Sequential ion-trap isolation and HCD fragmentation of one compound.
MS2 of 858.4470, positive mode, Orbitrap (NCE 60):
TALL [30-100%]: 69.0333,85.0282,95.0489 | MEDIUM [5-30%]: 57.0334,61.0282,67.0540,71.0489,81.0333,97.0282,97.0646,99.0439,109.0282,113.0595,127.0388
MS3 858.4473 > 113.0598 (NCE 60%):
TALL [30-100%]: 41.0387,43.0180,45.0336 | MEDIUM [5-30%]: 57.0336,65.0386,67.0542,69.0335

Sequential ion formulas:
C42H68NO17+ -(C36H59NO15)-> C6H9O2+
ADDUCT	[M+NH4]+
FORMULA	C42H64O17
CLASS	Steroidal glycosides
SMILES	C12(C)CCC3C(CC=C4CC(OC5CC(OC)C(OC6OC(COC7OC(CO)C(O)C(O)C7O)C(O)C(O)C6O)C(C)O5)CCC43C)C1(O)CCC2C1=CC(=O)OC1
